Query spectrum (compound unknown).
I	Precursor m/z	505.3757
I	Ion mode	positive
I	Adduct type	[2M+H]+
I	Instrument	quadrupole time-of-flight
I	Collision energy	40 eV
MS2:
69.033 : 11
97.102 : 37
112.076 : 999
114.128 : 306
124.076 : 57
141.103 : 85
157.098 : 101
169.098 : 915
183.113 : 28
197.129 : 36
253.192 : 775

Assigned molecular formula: C14H24N2O2. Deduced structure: CC1CC(=O)NC(C(=O)NC2C(C)(C)C2(C)C)C1.
